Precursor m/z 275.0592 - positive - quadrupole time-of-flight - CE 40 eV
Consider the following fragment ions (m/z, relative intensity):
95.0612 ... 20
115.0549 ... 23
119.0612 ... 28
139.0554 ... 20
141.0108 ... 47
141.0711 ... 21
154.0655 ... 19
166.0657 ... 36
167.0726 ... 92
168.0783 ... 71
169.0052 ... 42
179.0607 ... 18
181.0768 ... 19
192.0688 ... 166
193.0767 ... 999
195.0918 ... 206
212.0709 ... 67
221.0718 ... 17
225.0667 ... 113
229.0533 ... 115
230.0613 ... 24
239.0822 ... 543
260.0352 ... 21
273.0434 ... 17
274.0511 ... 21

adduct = [M+H]+
candidate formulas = C12H10N4O2S (-1.9 ppm), C14H11ClN2O2 (+3.7 ppm), C8H11F4N2O2P (+9.1 ppm), C8H18O6S2 (-9.3 ppm); 44 CHNOPSFCl formulas within 10 ppm
formula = C14H11ClN2O2
smiles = CC(=Cc1ccc(C(=O)O)cc1Cl)c1cnccn1
name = 3-chloro-4-[2-(pyrazin-2-yl)prop-1-en-1-yl]benzoic acid
